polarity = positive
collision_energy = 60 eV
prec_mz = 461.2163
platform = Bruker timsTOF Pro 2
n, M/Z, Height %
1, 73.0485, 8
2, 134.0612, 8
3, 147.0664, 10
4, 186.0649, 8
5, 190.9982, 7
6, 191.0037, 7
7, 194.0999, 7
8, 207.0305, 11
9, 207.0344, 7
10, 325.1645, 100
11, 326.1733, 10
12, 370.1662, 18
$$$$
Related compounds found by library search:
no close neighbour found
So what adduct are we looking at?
[M+Na]+
What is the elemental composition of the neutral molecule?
C24H30N4O4
Double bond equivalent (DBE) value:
12
Any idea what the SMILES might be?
n1c2c(cc(=O)n1CC(=O)N1C(C)CCCC1C)CN(C(=O)OCc1ccccc1)CC2
